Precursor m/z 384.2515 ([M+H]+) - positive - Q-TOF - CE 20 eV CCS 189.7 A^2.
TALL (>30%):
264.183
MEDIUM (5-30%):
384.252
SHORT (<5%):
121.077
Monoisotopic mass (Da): 383.2434
What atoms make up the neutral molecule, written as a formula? C20H29N7O
Composition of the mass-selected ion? C20H30N7O+
What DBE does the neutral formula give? 10
Proposed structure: Cc1nc(C(=O)N(C)C)nc(N2CCC(NC3CCCn4nccc43)C2)c1C
